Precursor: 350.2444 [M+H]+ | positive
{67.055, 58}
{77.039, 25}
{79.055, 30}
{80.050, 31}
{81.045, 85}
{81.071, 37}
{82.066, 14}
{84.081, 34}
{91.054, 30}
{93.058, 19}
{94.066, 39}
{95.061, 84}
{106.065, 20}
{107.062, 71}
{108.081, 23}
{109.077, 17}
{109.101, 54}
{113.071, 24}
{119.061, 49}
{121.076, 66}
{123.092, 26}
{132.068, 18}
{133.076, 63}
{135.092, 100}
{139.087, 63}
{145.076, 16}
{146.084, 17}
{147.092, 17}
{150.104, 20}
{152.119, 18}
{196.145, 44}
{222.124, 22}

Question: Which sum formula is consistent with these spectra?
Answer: C19H31N3O3
Question: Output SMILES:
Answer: CC(C)C1OCCCC1C(=O)N1CCC(c2ccnn2CCO)CC1
Question: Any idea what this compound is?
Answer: 2-(5-{1-[2-(propan-2-yl)oxane-3-carbonyl]piperidin-4-yl}-1H-pyrazol-1-yl)ethan-1-ol
Question: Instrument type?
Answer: Bruker timsTOF Pro 2
Question: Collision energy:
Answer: 60 eV
Question: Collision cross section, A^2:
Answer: 190.1
